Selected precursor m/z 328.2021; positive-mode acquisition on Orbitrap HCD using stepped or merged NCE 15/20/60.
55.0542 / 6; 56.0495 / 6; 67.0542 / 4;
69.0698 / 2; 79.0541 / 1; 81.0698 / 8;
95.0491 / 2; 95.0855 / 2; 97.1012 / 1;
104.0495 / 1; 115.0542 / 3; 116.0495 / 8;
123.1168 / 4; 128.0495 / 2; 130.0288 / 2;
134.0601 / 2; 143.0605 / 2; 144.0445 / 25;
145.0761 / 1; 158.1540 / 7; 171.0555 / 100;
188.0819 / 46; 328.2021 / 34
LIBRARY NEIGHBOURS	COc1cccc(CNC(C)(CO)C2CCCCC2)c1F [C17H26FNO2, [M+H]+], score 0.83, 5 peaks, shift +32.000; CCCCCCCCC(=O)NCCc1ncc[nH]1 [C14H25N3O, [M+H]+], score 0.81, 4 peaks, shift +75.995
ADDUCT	[M+H]+
FORMULA	C19H25N3O2
FRAGMENTS	188.0819 C10H10N3O+; 171.0555 C10H7N2O+; 158.1540 C9H20NO+; 123.1168 C9H15+; 81.0698 C6H9+; 67.0542 C5H7+; 56.0495 C3H6N+; 55.0542 C4H7+
SMILES	CC(C)CC1CC(NC(=O)c2cn[nH]c2-c2ccccc2)CCO1
